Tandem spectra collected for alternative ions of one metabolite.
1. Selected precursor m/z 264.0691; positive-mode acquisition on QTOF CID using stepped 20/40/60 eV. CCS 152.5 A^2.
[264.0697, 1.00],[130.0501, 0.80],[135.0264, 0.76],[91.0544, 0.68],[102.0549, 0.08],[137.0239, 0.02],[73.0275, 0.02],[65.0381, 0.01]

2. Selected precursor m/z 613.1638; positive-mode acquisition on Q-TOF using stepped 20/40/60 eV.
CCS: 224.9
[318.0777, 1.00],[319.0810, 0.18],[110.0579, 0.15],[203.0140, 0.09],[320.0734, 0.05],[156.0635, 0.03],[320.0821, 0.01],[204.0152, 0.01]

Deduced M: 295.0880 from 264.0691 as [M+H-CH3OH]+; 295.0873 from 613.1638 as [2M+Na]+.
{"formula": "C14H17NO4S", "fragments": "from the [M+H-CH3OH]+ precursor, 135.0264 C8H7S+; 130.0501 C5H8NO3+; 102.0549 C4H8NO2+; 91.0544 C7H7+", "smiles": "c1cccc2c1SCC2C(=O)N(CCOC)CC(=O)O"}
